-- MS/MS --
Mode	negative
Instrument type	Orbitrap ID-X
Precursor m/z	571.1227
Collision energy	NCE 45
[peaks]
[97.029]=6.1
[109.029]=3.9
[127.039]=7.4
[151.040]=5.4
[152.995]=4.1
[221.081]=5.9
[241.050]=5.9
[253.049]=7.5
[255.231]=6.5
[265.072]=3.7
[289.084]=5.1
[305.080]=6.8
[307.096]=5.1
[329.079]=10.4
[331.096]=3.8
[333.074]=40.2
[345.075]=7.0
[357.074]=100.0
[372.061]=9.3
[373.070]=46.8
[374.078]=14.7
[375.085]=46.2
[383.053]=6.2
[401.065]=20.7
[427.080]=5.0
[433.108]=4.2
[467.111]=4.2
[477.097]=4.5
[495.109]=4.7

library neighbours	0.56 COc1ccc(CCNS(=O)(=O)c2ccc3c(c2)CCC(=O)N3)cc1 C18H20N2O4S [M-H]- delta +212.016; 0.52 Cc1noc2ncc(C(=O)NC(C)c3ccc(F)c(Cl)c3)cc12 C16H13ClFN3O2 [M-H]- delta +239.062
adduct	[M-H]-
candidate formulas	C24H26F6O7S (-0.6 ppm), C17H30Cl2F3N6O6P (+1.1 ppm), C19H24N8O11S (+2.5 ppm), C29H27Cl2FN2O5 (+3.3 ppm), C31H24O11 (-3.3 ppm); 418 CHNOPSFCl formulas within 5 ppm
formula	C31H24O11
fragments	401.065 C23H13O7-; 375.085 C22H15O6-; 374.078 C22H14O6-; 373.070 C22H13O6-; 372.061 C22H12O6-; 357.074 C22H13O5-; 333.074 C20H13O5-; 329.079 C21H13O4-
